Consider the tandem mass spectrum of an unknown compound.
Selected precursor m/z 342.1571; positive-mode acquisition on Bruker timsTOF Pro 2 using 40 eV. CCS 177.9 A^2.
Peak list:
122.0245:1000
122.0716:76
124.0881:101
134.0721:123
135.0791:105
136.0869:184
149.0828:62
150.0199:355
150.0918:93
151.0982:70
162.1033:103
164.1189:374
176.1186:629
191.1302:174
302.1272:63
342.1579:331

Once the [M+H]+ adduct is accounted for, M = 342.1571 - 1.0073 = 341.1498 Da.
Accurate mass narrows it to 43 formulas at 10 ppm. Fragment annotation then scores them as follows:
C15H24N3O4P -1.8 ppm, 100%
C17H19N5O3 +3.0 ppm, 100%
C12H20ClN9O +5.5 ppm, 100%
Rather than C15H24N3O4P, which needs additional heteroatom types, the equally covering C17H19N5O3 is selected (+3.0 ppm, RDBE 11).
How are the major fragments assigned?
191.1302 C10H15N4+, loss of C7H5NO3
176.1186 C10H14N3+, loss of C7H6N2O3
164.1189 C9H14N3+, loss of C8H6N2O3
150.0199 C7H4NO3+, loss of C10H16N4
136.0869 C7H10N3+, loss of C10H10N2O3
134.0721 C7H8N3+, loss of C10H12N2O3
122.0245 C6H4NO2+, loss of C11H16N4O
Assign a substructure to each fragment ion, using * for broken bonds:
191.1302 *N1CCCC(c2nncn2C2CC2)C1
176.1186 *CCCC(C*)c1nncn1C1CC1
150.0199 *C(=O)c1ccc(C(=O)O)cn1
122.0245 *c1ccc(C(=O)O)cn1
Conclusion: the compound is O=C(O)c1ccc(C(=O)N2CCCC(c3nncn3C3CC3)C2)nc1, formula C17H19N5O3.
